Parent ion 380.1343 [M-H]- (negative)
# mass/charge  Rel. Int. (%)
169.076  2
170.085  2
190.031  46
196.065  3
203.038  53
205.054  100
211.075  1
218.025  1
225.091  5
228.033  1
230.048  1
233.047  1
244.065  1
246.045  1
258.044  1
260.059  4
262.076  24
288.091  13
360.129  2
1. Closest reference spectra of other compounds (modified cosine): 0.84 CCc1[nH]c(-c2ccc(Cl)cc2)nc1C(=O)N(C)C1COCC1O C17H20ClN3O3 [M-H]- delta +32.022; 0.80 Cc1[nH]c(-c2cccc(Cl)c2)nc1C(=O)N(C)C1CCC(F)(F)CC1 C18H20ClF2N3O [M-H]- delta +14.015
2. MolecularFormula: C19H22ClF2N3O
3. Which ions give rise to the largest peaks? 262.076 C13H13ClN3O-; 205.054 C11H10ClN2-; 203.038 C11H8ClN2-
4. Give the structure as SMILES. CCc1[nH]c(-c2ccc(Cl)cc2)nc1C(=O)N(C)C1CCC(F)(F)CC1
5. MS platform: Bruker timsTOF Pro 2
6. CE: 60 eV
7. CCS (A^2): 191.6
